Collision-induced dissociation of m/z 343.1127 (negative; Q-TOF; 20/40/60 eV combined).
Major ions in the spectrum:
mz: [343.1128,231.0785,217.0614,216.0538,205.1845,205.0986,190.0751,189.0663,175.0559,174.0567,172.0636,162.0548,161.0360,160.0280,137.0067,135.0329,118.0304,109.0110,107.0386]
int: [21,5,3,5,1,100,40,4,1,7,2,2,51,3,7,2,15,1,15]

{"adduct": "[M-H]-", "formula": "C18H20N2O3S", "smiles": "c1cc(NC(=O)Cc2ccc(C)s2)c(C(=O)NC2CC2)cc1OC"}
